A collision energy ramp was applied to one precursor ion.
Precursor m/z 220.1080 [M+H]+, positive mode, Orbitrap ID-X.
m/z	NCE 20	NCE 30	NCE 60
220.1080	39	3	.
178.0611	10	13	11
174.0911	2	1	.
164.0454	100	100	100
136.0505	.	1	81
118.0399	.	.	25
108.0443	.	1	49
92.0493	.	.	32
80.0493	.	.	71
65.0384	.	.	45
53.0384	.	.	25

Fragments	178.0611 C8H8N3O2+, 164.0454 C7H6N3O2+, 136.0505 C6H6N3O+, 118.0399 C6H4N3+
Formula	C11H13N3O2
Smiles	CCC(C)n1ncc2cc(C(=O)O)cnc21
